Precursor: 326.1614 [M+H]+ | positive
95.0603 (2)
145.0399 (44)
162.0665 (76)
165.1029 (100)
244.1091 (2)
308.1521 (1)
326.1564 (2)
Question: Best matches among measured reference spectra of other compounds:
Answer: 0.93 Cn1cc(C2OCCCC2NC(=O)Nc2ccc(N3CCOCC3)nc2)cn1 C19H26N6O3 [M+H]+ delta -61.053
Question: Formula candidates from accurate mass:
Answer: C17H19N5O2 (+0.8 ppm), C9H20F5N5O2 (+1.3 ppm), C12H22F3N5S (-2.1 ppm), C14H23ClF3N3 (+2.7 ppm), C12H20ClN9 (+3.4 ppm); 30 CHNOPSFCl formulas within 10 ppm
Question: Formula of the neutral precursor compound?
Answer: C17H19N5O2
Question: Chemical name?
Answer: N-[(2R,3S)-2-(1-methyl-1H-pyrazol-4-yl)oxan-3-yl]-1H-1,3-benzodiazole-4-carboxamide
Question: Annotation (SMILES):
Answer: Cn1cc(C2OCCCC2NC(=O)c2cccc3[nH]cnc23)cn1
Question: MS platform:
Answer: Bruker timsTOF Pro 2
Question: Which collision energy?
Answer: 20 eV
Question: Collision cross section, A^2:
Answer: 178.3
